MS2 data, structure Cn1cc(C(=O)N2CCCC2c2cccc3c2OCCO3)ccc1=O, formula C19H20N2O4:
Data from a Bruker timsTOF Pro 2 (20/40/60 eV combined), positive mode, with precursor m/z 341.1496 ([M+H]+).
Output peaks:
95.013 66
109.052 121
136.040 809
138.055 191
148.076 73
189.091 66
204.102 190
341.151 999
